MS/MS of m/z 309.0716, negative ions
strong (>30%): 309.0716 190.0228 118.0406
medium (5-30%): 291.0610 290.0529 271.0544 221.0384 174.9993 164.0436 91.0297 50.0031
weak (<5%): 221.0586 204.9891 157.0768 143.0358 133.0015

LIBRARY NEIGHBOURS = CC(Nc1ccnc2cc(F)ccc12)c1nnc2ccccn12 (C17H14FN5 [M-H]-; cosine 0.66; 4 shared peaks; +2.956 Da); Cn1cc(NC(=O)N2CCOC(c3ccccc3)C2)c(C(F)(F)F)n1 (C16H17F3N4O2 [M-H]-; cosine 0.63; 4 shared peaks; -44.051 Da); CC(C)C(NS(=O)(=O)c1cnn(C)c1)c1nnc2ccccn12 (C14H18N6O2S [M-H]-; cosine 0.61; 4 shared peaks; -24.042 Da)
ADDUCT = [M-H]-
FORMULA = C12H9F3N6O
FRAGMENTS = 291.0610 C12H6F3N6-, 271.0544 C12H5F2N6-, 118.0406 C6H4N3-
NEUTRAL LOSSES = H2O (water) to 291.0610
GROUPS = amide, pyridine, pyrazole, trifluoromethyl
SMILES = Cn1cc(NC(=O)c2ccc3nncn3c2)c(C(F)(F)F)n1
INSTRUMENT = Orbitrap ID-X
COLLISION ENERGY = stepped or merged NCE 20/30/60
